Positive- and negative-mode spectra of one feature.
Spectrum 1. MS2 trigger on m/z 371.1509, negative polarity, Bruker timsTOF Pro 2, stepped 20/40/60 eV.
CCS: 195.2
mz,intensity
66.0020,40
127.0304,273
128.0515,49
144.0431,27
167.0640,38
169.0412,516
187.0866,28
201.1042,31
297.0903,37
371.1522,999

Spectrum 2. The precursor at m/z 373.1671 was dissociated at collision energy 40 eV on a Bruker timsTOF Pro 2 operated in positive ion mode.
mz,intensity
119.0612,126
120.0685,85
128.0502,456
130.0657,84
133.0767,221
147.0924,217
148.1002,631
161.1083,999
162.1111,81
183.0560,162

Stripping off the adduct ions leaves 372.1582 from 371.1509 as [M-H]-; 372.1598 from 373.1671 as [M+H]+.
Formula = C22H20N4O2
Fragments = from the [M-H]- precursor, 201.1042 C12H13N2O-; 169.0412 C10H5N2O-; 167.0640 C11H7N2-; 128.0515 C9H6N-; 127.0304 C8H3N2-
Smiles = CC(=O)N1CCCN(Cc2ncc(-c3ccc(C#N)cc3)o2)c2ccccc21
